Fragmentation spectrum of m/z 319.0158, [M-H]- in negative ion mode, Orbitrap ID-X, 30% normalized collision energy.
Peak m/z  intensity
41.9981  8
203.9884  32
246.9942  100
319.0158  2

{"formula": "C11H13ClN2O5S", "smiles": "CN(CCC(=O)O)S(=O)(=O)c1cc(Cl)cc(C(N)=O)c1"}
